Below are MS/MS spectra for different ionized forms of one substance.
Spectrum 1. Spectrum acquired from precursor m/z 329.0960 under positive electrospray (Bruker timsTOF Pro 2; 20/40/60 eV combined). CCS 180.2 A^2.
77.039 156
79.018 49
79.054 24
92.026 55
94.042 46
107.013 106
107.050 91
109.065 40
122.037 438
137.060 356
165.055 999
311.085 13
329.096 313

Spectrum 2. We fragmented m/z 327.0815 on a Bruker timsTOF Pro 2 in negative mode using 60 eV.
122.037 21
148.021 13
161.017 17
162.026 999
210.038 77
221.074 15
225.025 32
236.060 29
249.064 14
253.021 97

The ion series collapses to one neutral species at 328.0887 from 329.0960 as [M+H]+; 328.0888 from 327.0815 as [M-H]-.
Best-fit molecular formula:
C17H16N2O3S
Annotated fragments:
from the [M+H]+ precursor, 165.055 C9H9O3+; 137.060 C8H9O2+; 122.037 C7H6O2+; 107.050 C7H7O+; 77.039 C6H5+
Structure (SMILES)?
COc1cc(OC)cc(C(=O)Nc2nc3ccc(C)cc3s2)c1
